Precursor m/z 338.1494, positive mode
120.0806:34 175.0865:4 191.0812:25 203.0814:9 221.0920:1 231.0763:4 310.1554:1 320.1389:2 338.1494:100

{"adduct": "[M+H]+", "formula": "C19H19N3O3", "precursor_ion": "C19H20N3O3+", "fragments": "203.0814 C11H11N2O2+; 191.0812 C10H11N2O2+; 120.0806 C8H10N+", "smiles": "CCc1nnc(-c2cccc(OCC(=O)Nc3ccccc3C)c2)o1", "instrument": "Orbitrap ID-X", "collision_energy": "20% (normalized)"}
